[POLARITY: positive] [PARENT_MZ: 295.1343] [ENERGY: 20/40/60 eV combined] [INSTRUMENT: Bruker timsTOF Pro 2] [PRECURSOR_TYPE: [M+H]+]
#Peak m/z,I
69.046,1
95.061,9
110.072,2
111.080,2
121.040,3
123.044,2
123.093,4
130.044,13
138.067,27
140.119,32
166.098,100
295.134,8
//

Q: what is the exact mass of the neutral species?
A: 294.1263
Q: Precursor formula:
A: C12H19N6OS+
Q: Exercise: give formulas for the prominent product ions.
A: 166.098 C8H12N3O+; 140.119 C7H14N3+; 138.067 C6H8N3O+
Q: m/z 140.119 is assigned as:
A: C7H14N3+
Q: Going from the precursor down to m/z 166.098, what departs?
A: C4H7N3S
Q: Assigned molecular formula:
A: C12H18N6OS
Q: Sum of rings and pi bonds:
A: 7
Q: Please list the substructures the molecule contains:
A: urea, pyrazole
Q: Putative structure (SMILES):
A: CCc1nnc(NC(=O)Nc2c(C)nn(CC)c2C)s1
